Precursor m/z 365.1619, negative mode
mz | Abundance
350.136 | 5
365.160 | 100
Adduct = [M-H]-
Formula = C20H22N4O3
Smiles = COc1ccc(Cc2n[nH]c(Nc3cc(C)cc(C)c3)nc2=O)cc1OC
Instrument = Orbitrap ID-X
Collision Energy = 20% (normalized)
